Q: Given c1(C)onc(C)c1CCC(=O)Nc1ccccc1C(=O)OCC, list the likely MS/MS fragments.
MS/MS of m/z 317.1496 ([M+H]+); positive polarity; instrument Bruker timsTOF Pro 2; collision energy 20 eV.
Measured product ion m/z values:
strong (>30%): 271.108 [C15H15N2O3+] 110.061 [C6H8NO+] 120.045 [C7H6NO+]
medium (5-30%): 166.087 [C9H12NO2+] 152.071 [C8H10NO2+] 317.150 [C17H21N2O4+] 253.097 [C15H13N2O2+]
